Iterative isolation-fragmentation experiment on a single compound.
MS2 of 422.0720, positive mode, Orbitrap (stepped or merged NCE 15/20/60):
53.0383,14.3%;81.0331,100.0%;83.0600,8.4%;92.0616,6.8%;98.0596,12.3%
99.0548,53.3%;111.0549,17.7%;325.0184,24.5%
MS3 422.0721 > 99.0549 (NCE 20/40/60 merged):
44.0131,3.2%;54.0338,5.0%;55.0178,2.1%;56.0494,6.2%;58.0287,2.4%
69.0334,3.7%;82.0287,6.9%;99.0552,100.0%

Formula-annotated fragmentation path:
C18H21BrN3O4+ -(C14H14BrNO3)-> C4H7N2O+
Q: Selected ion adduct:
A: [M+H]+
Q: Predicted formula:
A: C18H20BrN3O4
Q: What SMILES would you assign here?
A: CC(CC(=O)NCc1ccco1)=NNC(=O)COc1ccc(C)cc1Br
